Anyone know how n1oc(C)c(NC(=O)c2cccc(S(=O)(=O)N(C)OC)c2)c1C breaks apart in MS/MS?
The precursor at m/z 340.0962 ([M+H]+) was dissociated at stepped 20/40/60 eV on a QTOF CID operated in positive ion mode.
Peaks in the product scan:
mz_array = np.array([76.0308, 104.0259, 114.0552, 122.9901, 132.0447, 133.0520, 163.0393, 168.9957, 197.0136, 216.0901, 228.0331, 340.0973])
intensity_array = np.array([44, 79, 8, 7, 10, 10, 7, 34, 7, 16, 100, 8])
